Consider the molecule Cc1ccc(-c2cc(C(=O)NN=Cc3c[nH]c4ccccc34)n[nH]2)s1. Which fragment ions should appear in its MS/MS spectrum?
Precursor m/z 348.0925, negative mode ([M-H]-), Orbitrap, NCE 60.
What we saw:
**large (above 30% of base peak)** 141.045
**medium (5-30%)** 41.998,65.014,116.050,158.072,163.033,188.028
**small (below 5%)** 143.061
